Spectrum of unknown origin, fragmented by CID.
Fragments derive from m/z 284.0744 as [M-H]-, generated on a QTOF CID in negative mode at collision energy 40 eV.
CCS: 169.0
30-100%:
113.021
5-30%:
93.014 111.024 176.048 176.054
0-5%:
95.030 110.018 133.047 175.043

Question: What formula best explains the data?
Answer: C13H13F2NO4
Question: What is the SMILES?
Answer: O=C(O)CC1CN(C(=O)c2cc(F)ccc2F)CCO1
Question: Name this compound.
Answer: 2-[4-(2,5-difluorobenzoyl)morpholin-2-yl]acetic acid
